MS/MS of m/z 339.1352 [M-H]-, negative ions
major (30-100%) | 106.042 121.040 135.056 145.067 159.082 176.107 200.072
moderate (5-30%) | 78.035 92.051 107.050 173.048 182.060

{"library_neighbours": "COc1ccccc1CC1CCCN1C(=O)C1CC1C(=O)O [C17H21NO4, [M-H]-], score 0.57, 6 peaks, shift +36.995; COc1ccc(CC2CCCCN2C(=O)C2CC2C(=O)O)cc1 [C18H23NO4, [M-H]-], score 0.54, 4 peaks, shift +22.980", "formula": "C19H20N2O4", "fragments": "159.082 C11H11O-; 145.067 C10H9O-; 121.040 C6H5N2O-", "smiles": "COc1ccccc1CC1CCCN1C(=O)c1cccc(C(=O)O)n1", "instrument": "Bruker timsTOF Pro 2", "collision_energy": "40 eV", "ccs": "181.8"}
